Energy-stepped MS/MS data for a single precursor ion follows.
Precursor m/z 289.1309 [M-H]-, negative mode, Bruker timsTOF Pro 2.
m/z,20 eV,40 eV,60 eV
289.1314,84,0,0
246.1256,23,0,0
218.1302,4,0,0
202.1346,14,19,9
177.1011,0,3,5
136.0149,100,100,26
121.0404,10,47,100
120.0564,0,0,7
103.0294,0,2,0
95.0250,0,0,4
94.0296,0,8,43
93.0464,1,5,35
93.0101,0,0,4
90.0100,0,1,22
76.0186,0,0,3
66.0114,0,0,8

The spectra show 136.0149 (C5H2N3O2-) as the strongest signal at low energy, with 121.0404 (C6H5N2O-) taking its place at high energy.
FRAGMENTS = 246.1256 C13H16N3O2-; 136.0149 C5H2N3O2-; 121.0404 C6H5N2O-; 93.0464 C5H5N2-; 90.0100 C4N3-
FORMULA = C14H18N4O3
SMILES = N#Cc1cn(CCC(=O)NC2CCCCC2)c(=O)[nH]c1=O
